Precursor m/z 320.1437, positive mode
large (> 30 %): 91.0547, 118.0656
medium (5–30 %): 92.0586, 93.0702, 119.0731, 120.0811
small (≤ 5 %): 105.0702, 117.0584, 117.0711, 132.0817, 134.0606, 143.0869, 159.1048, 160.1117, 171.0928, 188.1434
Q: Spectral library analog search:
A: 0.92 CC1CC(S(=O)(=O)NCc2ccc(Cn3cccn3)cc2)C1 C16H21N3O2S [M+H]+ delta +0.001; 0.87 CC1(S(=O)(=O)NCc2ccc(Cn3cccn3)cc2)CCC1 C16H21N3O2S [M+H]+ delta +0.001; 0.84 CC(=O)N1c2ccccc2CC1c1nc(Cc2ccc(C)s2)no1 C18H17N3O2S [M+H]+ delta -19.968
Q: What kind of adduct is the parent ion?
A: [M+H]+
Q: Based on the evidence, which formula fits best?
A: C16H21N3O2S
Q: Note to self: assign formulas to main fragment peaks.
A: 119.0731 C8H9N+, 118.0656 C8H8N+, 91.0547 C7H7+
Q: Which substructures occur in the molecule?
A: sulfonamide; benzene ring; pyrazole
Q: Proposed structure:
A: CC1(CS(=O)(=O)NCc2ccc(Cn3cccn3)cc2)CC1
Q: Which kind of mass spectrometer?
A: Bruker timsTOF Pro 2
Q: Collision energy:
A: 40 eV
Q: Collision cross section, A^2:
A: 171.2
